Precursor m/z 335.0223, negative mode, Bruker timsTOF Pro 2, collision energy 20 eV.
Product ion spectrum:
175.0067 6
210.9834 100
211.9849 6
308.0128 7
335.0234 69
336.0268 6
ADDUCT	[M-H]-
NEUTRAL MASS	336.0293
FORMULA	C13H10Cl2N6O
PRECURSOR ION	C13H9Cl2N6O-
FRAGMENTS	210.9834 C9H5Cl2N2-, 175.0067 C9H4ClN2-
RDBE	11
SMILES	Cn1ncnc1NC(=O)c1cnn(-c2ccc(Cl)cc2Cl)c1
